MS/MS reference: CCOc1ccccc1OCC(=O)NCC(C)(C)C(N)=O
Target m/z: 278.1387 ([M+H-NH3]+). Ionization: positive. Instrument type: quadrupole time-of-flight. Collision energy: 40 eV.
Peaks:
S (>30%): 77.039 [C6H5+] / 93.034 [C6H5O+] / 95.050 [C6H7O+] / 121.065 [C8H9O+] / 122.036 [C7H6O2+] / 123.044 [C7H7O2+] / 151.076 [C9H11O2+] | M (5-30%): 71.073 [C4H9N+] / 84.081 [C5H10N+] / 91.055 [C7H7+] / 93.070 [C7H9+] / 98.060 [C5H8NO+] / 103.055 [C8H7+] / 110.036 [C6H6O2+] / 121.029 [C7H5O2+] / 136.053 [C8H8O2+]
Collision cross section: 160.4
